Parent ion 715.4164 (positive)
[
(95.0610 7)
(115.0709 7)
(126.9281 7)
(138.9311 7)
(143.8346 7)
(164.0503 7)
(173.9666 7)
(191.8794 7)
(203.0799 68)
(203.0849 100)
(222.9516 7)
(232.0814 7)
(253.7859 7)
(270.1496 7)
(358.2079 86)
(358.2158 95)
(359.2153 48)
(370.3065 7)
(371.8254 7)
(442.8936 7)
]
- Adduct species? [2M+H]+
- Assigned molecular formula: C20H27N3O3
- Assigned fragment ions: 270.1496 C17H20NO2+, 203.0799 C11H11N2O2+
- Predicted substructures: amide; lactam; aniline nitrogen; benzene ring; piperidine
- Can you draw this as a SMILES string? O1CCCC1C1CCN(C(=O)c2ccc3c(c2)NC(=O)C(C)N3C)CC1
- Which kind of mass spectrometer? Bruker timsTOF Pro 2
- Energy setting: 20/40/60 eV combined
- CCS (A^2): 287.1
